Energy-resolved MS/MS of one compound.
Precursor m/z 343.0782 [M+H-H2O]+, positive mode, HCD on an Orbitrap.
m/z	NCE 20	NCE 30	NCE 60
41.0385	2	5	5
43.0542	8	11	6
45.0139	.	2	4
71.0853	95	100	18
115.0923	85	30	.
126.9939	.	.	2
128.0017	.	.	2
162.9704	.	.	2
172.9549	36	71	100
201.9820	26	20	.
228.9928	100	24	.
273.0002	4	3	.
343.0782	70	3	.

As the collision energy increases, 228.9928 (C9H7Cl2N2O+) gives way to 172.9549 (C7H3Cl2O+) as the dominant ion.
Top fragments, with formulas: 228.9928 C9H7Cl2N2O+, 201.9820 C8H6Cl2NO+, 172.9549 C7H3Cl2O+, 115.0923 C5H12BO2+, 71.0853 C5H11+, 43.0542 C3H7+
Neutral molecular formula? C14H19BCl2N2O4
Class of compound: Benzoic acids and derivatives
Which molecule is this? Ixazomib
Predicted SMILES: CC(C)CC(NC(=O)CNC(=O)c1cc(Cl)ccc1Cl)B(O)O
